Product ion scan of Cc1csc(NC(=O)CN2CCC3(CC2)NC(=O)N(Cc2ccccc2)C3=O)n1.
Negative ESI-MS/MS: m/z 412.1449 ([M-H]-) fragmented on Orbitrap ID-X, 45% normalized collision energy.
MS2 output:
81.045[5],109.040[2],113.017[96],242.093[32],270.124[100]
